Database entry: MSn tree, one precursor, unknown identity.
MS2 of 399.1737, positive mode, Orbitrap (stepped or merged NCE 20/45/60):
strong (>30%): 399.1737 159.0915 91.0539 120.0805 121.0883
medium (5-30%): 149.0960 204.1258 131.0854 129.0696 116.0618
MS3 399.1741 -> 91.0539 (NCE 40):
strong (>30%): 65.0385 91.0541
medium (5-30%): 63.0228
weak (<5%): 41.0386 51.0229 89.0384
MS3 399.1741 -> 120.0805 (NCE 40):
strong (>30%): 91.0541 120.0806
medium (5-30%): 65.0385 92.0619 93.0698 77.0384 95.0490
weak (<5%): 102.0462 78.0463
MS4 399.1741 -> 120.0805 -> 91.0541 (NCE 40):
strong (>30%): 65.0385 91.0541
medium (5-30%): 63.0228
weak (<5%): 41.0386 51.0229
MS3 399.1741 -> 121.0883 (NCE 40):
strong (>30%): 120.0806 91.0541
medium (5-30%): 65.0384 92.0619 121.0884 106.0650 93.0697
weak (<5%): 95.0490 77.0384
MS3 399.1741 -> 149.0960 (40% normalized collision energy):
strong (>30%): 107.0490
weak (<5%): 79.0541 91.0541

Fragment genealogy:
C22H27N2O3S+ -(C15H20N2O3S)-> C7H7+
C22H27N2O3S+ -(C14H17NO3S)-> C8H10N+ -(CH3N)-> C7H7+
C22H27N2O3S+ -(C14H16NO3S)-> C8H11N+
Question: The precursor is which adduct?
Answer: [M+H]+
Question: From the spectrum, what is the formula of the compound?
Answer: C22H26N2O3S
Question: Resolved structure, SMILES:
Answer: Cc1ccc(N2CC(CNS(=O)(=O)c3ccc4c(c3)CCCC4)CC2=O)cc1
